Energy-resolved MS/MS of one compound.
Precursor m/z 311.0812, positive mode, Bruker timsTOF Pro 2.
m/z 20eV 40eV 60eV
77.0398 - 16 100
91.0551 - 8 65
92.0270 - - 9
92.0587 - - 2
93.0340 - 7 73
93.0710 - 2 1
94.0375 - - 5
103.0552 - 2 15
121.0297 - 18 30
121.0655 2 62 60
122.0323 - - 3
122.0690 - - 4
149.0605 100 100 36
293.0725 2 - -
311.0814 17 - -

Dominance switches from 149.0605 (C9H9O2+) to 77.0398 (C6H5+) across the collision energy range.
Question: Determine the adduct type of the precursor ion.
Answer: [M+H]+
Question: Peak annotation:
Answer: 149.0605 C9H9O2+, 121.0655 C8H9O+, 121.0297 C7H5O2+, 103.0552 C8H7+, 93.0340 C6H5O+, 91.0551 C7H7+, 77.0398 C6H5+
Question: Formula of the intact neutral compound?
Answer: C12H14N4O4S
Question: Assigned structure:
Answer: c1(OCC)cccc(C(=O)Nc2nnc(S(C)(=O)=O)[nH]2)c1
